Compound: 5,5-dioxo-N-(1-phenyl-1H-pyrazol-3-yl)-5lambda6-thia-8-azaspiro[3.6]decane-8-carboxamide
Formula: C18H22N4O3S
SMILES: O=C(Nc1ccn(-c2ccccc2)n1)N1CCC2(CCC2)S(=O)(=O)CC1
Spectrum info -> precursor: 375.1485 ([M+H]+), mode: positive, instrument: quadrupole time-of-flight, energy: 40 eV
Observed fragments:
(81.0706,4) (C6H9+);
(104.0174,4) (C3H6NOS+);
(110.0971,2) (C7H12N+);
(118.0659,2) (C8H8N+);
(122.0280,10) (C3H8NO2S+);
(143.0613,4) (C9H7N2+);
(186.0667,100) (C10H8N3O+);
(190.0907,7) (C8H16NO2S+)
